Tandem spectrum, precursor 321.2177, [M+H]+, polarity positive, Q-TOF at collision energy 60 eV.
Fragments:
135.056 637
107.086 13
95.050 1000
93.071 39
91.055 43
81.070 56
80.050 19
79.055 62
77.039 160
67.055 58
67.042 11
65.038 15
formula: C18H28N2O3
smiles: Cc1ccc(CN(C)C(=O)NC2CCOC3(CCCCC3)C2)o1
name: 3-methyl-3-[(5-methylfuran-2-yl)methyl]-1-{1-oxaspiro[5.5]undecan-4-yl}urea
